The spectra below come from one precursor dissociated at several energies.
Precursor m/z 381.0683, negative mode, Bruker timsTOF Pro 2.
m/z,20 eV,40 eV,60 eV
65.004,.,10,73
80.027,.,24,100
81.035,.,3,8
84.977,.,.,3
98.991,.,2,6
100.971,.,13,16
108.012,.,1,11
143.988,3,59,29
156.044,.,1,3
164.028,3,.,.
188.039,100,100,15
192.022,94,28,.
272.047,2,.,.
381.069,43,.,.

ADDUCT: [M-H]-
FRAGMENTS: 192.022 C10H7ClNO-, 188.039 C7H10NO3S-, 108.012 C2H6NO2S-, 65.004 C4HO-
FORMULA: C17H19ClN2O4S
SMILES: O=S(=O)(c1cc(C(=O)NC2CC2c2cccc(Cl)c2)oc1C)N(C)C
